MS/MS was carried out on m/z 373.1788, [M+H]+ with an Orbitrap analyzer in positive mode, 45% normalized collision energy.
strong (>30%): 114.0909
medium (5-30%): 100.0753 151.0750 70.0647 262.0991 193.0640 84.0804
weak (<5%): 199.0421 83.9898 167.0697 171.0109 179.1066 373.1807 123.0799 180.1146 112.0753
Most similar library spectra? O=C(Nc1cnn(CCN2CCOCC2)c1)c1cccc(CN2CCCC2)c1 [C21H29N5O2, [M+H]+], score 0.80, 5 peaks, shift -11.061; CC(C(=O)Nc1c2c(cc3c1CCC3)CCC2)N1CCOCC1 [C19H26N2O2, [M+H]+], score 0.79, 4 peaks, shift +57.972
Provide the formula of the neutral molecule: C17H28N2O5S
Main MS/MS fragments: 193.0640 C6H13N2O3S+; 151.0750 C9H11O2+; 114.0909 C6H12NO+; 100.0753 C5H10NO+; 70.0647 C4H8N+
Fragment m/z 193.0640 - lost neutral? C11H16O2
Notable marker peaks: 100.0753 = methylene-morpholinium
Canonical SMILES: C(C)Oc1cc(C)c(OCC)cc1S(=O)(=O)NCCN1CCOCC1
Putative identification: 2,5-diethoxy-4-methyl-N-[2-(4-morpholinyl)ethyl]benzenesulfonamide
